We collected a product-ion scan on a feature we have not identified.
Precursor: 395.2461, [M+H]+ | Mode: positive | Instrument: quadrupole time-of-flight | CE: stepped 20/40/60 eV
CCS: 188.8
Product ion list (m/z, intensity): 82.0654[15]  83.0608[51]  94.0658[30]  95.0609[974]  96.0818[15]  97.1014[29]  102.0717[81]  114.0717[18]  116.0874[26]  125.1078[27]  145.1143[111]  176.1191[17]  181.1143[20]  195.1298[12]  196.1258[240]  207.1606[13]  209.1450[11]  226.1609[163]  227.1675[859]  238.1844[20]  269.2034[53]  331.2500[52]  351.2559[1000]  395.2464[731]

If [M+H]+ is correct, the neutral compound is 395.2461 - 1.0073 = 394.2388 Da.
Taking C20H31FN4O3 from the 45 candidates at 10 ppm (+2.0 ppm error, RDBE 7).
Peak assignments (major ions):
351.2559 C19H32FN4O+, loss of carbon dioxide (CO2)
227.1675 C11H20FN4+, loss of C9H12O3
226.1609 C13H21FNO+, loss of C7H11N3O2
196.1258 C10H15FN3+, loss of C10H17NO3
95.0609 C5H7N2+, loss of C15H25FN2O3
Here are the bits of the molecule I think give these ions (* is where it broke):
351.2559 *C1(C(=O)N(C)CC2CC(F)CN2Cc2nccn2C)CCCCCC1
227.1675 *N(C)CC1CC(F)CN1Cc1nccn1C
196.1258 *CC1CC(F)CN1Cc1nccn1C
95.0609 *Cc1nccn1C
With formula C20H31FN4O3, the structure that explains the spectrum is CN(CC1CC(F)CN1Cc1nccn1C)C(=O)C1(C(=O)O)CCCCCC1.
